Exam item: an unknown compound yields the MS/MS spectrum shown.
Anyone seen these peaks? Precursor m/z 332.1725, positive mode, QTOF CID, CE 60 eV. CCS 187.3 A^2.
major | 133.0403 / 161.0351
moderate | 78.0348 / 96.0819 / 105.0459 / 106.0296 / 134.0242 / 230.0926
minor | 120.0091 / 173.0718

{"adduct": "[M+H]+", "fragments": "161.0351 C8H5N2O2+; 133.0403 C7H5N2O+; 106.0296 C6H4NO+; 105.0459 C6H5N2+; 78.0348 C5H4N+", "formula": "C16H21N5O3", "groups": "amide, tertiary amine, pyridine, piperidine", "smiles": "CNC(=O)CN1CCC(NC(=O)c2cnc3onc(C)c3c2)CC1"}
